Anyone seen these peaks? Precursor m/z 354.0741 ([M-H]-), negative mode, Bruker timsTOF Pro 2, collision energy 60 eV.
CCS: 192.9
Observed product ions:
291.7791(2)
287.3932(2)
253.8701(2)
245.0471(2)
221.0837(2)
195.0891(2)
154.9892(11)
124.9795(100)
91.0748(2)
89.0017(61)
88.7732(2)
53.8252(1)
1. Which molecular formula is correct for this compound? C16H18ClNO6
2. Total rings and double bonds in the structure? 8
3. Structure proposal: O=C(O)CCN(CC1CCCO1)C(=O)c1cc(Cl)c2c(c1)OCO2
4. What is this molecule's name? 3-[1-(7-chloro-1,3-dioxaindan-5-yl)-N-[(oxolan-2-yl)methyl]formamido]propanoic acid
